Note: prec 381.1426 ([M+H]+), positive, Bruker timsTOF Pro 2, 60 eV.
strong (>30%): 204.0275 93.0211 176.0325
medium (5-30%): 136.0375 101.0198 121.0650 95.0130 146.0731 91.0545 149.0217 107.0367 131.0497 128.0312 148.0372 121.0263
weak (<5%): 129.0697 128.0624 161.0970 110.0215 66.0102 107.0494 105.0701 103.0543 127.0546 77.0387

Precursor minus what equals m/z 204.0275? C11H15NO
Signature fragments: 91.0545 = benzyl/tropylium
Which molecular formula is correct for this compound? C19H19F3N2O3
Compute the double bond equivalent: 10
Present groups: amide, methoxy, benzene ring, pyridine, pyrrolidine, trifluoromethyl
Which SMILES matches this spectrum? c1cc(C(=O)N2CCCC2c2ccc(OC)cc2)cnc1OCC(F)(F)F
